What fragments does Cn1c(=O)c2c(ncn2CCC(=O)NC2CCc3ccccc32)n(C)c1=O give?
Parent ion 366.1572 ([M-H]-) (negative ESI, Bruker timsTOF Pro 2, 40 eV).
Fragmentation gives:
122.034 5
164.033 14
179.057 100
CCS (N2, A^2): 192.5
